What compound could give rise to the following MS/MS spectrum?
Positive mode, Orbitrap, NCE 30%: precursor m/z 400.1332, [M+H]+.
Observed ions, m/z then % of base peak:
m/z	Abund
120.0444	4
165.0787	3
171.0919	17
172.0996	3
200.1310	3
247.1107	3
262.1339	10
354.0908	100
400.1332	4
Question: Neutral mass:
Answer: 399.1253
Question: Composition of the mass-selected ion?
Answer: C20H22N3O4S+
Question: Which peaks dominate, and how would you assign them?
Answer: 354.0908 C18H16N3O3S+, 171.0919 C11H11N2+, 165.0787 C9H11NO2+, 120.0444 C7H6NO+
Question: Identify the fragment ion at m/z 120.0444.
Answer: C7H6NO+
Question: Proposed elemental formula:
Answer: C20H21N3O4S
Question: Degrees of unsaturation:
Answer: 12
Question: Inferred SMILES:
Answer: CCOC(=O)c1cccc(NS(=O)(=O)c2cc(-c3cc(C)[nH]n3)ccc2C)c1
Question: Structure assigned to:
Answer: ETHYL 3-[2-METHYL-5-(3-METHYL-1H-PYRAZOL-5-YL)BENZENESULFONAMIDO]BENZOATE
